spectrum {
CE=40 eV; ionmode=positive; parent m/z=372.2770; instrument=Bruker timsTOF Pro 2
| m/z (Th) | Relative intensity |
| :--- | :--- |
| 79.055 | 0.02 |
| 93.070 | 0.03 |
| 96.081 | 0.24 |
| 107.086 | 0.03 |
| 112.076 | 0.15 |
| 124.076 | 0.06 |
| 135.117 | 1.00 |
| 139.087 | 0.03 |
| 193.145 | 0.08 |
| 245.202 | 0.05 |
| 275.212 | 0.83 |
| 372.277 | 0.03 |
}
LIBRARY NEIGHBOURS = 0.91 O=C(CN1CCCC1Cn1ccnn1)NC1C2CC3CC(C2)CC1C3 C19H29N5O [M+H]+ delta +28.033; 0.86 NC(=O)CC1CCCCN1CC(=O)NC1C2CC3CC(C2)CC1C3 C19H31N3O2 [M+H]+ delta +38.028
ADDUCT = [M+H]+
CANDIDATE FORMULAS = C13H35ClFN9 (+2.5 ppm), C21H33N5O (+3.3 ppm), C21H41NS2 (+4.5 ppm); 11 CHNOPSFCl formulas within 10 ppm
FORMULA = C21H33N5O
PRECURSOR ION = C21H34N5O+
SMILES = Cc1nc(C)n(CC2CCCN2CC(=O)NC2C3CC4CC(C3)CC2C4)n1
